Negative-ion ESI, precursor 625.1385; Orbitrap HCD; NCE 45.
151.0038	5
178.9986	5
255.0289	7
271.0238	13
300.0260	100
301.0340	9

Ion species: [M-H]-
Which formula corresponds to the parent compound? C27H30O17
Q: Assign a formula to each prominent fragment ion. 301.0340 C15H9O7-, 300.0260 C15H8O7-, 271.0238 C14H7O6-, 255.0289 C14H7O5-, 151.0038 C7H3O4-
Anything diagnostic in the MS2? 151.0038 = flavonoid A-ring RDA ion (1,3A-)
Q: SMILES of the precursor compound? O=c1c(OC2OC(CO)C(OC3OC(CO)C(O)C(O)C3O)C(O)C2O)c(-c2ccc(O)c(O)c2)oc2cc(O)cc(O)c12
Found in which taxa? Prunus persica, Prunus dulcis, Prunus avium
